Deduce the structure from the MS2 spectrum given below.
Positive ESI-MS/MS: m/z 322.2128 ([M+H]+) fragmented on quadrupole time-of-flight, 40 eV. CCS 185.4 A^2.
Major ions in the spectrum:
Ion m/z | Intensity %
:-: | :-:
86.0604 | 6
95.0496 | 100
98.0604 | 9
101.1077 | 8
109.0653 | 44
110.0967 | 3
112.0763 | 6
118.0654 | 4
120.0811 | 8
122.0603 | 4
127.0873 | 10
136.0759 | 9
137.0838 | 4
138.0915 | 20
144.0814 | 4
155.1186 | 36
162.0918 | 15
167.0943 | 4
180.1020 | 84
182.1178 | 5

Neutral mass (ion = [M+H]+): 322.2128 - 1.0073 = 321.2055 Da.
Tolerance 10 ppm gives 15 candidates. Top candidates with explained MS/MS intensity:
C17H27N3O3 +0.9 ppm, 100%
C10H27N9OS -1.3 ppm, 88%
C13H23N9O +9.2 ppm, 100%
Tie-break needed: C17H27N3O3 = C13H23N9O on fragment coverage. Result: C17H27N3O3 (+0.9 ppm, RDBE 6).
Major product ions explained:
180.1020 C10H14NO2+, loss of C7H14N2O
155.1186 C8H15N2O+, loss of C9H13NO2
138.0915 C8H12NO+, loss of C9H16N2O2
109.0653 C7H9O+, loss of C10H19N3O2
95.0496 C6H7O+, loss of C11H21N3O2
Cleaved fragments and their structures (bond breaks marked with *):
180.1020 *CN1CCOC(c2ccc(C)o2)C1
155.1186 *CCC(=O)N1CCN(C)CC1
109.0653 *CC(*)c1ccc(C)o1
95.0496 *C(*)c1ccc(C)o1
These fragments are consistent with 3-[2-(5-methylfuran-2-yl)morpholin-4-yl]-1-(4-methylpiperazin-1-yl)propan-1-one, C17H27N3O3 (Cc1ccc(C2CN(CCC(=O)N3CCN(C)CC3)CCO2)o1).
